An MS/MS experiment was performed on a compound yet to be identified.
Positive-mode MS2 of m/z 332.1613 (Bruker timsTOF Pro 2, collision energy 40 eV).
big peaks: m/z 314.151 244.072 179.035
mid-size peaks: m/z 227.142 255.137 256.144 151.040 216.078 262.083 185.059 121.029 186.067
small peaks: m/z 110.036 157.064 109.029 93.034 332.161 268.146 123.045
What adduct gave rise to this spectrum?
[M+H]+
Elemental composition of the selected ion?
C17H22N3O4+
Note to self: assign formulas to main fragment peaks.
314.151 C17H20N3O3+, 256.144 C15H18N3O+, 244.072 C12H10N3O3+, 179.035 C9H7O4+, 151.040 C8H7O3+
Give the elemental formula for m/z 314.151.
C17H20N3O3+
What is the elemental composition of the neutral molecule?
C17H21N3O4
How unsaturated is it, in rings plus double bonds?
9
Propose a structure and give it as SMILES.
CC(C)CCn1ccc(NC(=O)c2cccc(OCC(=O)O)c2)n1
Which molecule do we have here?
2-(3-{[1-(3-methylbutyl)-1H-pyrazol-3-yl]carbamoyl}phenoxy)acetic acid
